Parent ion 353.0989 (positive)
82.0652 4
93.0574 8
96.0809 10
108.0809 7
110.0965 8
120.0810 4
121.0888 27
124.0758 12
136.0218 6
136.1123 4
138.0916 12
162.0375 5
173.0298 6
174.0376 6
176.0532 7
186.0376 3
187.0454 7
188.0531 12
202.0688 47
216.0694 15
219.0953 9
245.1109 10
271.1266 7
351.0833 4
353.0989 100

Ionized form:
[M+H]+
What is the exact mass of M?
352.0915
Formula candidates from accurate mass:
C16H20N2O3S2 (+0.3 ppm), C15H22ClFO4S (+1.4 ppm), C24H16OS (-1.6 ppm), C11H21ClN6OS2 (+2.7 ppm), C11H15F3N6O2S (-3.7 ppm); 63 CHNOPSFCl formulas within 5 ppm
Suggest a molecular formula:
C16H20N2O3S2
Which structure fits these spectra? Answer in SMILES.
O=S1(=O)CC(O)C(N2CCC(c3nc4ccccc4s3)CC2)C1
Instrument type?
Orbitrap ID-X
Collision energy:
stepped or merged NCE 20/45/60
